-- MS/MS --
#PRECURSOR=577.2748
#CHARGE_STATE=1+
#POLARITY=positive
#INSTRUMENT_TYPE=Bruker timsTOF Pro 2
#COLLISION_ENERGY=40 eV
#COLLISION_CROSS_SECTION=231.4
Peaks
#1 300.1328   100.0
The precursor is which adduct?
[2M+Na]+
Neutral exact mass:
277.1426
Anyone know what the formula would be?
C14H19N3O3
Parent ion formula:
C28H38N6NaO6+
Fragmentation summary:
300.1328 C14H19N3NaO3+
Index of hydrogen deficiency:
7
